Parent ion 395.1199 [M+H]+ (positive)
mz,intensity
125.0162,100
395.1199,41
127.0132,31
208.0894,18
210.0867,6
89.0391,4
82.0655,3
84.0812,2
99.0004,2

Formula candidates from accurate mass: C10H16F6N8S (+0.9 ppm), C19H23ClN2O3S (+2.1 ppm), C14H23FN4O4S2 (-4.7 ppm), C14H25F3O5S2 (+7.8 ppm), C13H28ClFN2O4S2 (-9.3 ppm); 186 CHNOPSFCl formulas within 10 ppm. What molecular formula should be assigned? C19H23ClN2O3S. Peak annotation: 208.0894 C12H15ClN+, 89.0391 C7H5+, 82.0655 C5H8N+. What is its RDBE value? 9. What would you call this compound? N-{1-[(4-chlorophenyl)methyl]piperidin-4-yl}-2-methoxybenzene-1-sulfonamide. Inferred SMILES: C(c1ccc(Cl)cc1)N1CCC(NS(=O)(=O)c2ccccc2OC)CC1. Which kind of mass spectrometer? Bruker timsTOF Pro 2. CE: 20/40/60 eV combined. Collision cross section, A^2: 190.3.
